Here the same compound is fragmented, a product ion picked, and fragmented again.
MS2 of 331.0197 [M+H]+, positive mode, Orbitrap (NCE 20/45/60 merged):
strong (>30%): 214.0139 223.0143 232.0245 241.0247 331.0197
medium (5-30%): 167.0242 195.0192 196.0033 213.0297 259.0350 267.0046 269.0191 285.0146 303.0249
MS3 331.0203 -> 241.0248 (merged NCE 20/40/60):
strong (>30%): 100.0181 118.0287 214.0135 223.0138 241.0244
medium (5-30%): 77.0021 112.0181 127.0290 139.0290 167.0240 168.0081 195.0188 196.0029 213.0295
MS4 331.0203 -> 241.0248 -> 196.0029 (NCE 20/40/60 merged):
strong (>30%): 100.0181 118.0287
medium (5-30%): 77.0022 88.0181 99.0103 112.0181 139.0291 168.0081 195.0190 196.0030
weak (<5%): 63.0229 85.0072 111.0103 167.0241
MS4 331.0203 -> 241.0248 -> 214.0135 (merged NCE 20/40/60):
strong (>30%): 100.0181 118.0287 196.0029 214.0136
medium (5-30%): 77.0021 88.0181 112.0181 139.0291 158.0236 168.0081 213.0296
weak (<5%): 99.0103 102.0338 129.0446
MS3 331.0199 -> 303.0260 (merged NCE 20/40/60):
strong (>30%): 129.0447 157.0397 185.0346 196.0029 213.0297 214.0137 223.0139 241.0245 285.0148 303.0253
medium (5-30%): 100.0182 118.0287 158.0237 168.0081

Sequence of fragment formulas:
C14H7N2O8+ -(C2H2O4)-> C12H5N2O4+ -(CH3NO)-> C11H2NO3+
C14H7N2O8+ -(C2H2O4)-> C12H5N2O4+ -(CHN)-> C11H4NO4+
C14H7N2O8+ -(CO)-> C13H7N2O7+
Molecular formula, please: C14H6N2O8
To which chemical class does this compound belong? Quinolines and derivatives / Pyrroloquinolines
Biosynthetic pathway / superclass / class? Alkaloids; Nicotinic acid alkaloids
Inferred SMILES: O=C(O)c1cc(C(=O)O)c2c(n1)C(=O)C(=O)c1cc(C(=O)O)[nH]c1-2
Q: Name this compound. pyrroloquinoline quinone
Typical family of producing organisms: Theonellidae
